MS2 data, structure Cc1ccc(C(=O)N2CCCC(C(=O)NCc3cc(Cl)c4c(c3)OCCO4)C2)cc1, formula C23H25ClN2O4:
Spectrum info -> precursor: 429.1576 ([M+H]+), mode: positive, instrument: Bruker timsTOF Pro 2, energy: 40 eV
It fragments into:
91.0549 10 C7H7+
119.0495 72 C8H7O+
155.0265 3 C8H8ClO+
157.0054 2 C7H6ClO2+
183.0214 100 C9H8ClO2+
202.1233 2 C13H16NO+
